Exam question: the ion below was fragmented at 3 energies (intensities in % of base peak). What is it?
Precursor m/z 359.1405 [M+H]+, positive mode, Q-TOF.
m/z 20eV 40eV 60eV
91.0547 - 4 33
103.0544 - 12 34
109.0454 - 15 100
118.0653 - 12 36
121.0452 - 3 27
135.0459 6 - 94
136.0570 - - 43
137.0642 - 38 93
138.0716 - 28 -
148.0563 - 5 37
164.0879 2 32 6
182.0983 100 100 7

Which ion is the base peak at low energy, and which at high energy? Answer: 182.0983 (C10H13FNO+) and 109.0454 (C7H6F+), respectively.
Fragments: 182.0983 C10H13FNO+, 164.0879 C10H11FN+, 148.0563 C9H7FN+, 138.0716 C8H9FN+, 137.0642 C8H8FN+, 136.0570 C8H7FN+, 121.0452 C8H6F+, 118.0653 C8H8N+
Formula: C19H19FN2O4
Name: 3-({[2-(4-fluorophenyl)morpholine-4-carbonyl]amino}methyl)benzoic acid
Smiles: O=C(O)c1cccc(CNC(=O)N2CCOC(c3ccc(F)cc3)C2)c1
